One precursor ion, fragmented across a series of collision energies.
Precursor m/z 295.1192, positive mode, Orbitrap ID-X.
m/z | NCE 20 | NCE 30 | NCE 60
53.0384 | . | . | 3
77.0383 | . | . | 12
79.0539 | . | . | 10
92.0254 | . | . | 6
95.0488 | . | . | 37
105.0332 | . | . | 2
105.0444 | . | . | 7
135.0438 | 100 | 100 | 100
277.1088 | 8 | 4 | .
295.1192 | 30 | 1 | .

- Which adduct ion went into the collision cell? [M+H]+
- Assign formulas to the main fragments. 135.0438 C8H7O2+; 95.0488 C6H7O+; 79.0539 C6H7+; 77.0383 C6H5+
- From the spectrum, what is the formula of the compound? C16H14N4O2
- Structure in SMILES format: COc1ccccc1C(=O)Nc1cn[nH]c1-c1ccccn1
